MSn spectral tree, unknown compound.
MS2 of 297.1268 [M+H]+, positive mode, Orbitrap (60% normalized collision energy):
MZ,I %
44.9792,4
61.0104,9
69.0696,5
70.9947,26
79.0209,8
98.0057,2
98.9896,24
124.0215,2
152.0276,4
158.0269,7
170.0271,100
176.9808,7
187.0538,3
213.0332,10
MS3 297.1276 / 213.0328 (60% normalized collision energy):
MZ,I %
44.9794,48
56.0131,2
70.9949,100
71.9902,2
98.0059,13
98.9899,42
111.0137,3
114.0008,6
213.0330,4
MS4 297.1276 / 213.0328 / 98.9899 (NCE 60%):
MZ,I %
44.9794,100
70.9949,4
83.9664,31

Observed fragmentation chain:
C14H21N2O3S+, minus C6H12 gives C8H9N2O3S+
1. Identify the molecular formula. C14H20N2O3S
2. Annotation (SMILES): COC(=O)c1nc(CCNC(=O)C(C)C2CC2)sc1C
